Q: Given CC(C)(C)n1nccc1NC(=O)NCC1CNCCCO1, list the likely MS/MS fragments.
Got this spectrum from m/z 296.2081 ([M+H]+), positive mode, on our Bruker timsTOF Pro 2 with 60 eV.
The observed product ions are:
<pre>
> 114.092,14.3
> 110.035,100.0
> 84.081,3.5
> 84.055,16.8
> 82.040,23.6
> 70.065,9.7
</pre>
Collision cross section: 173.2
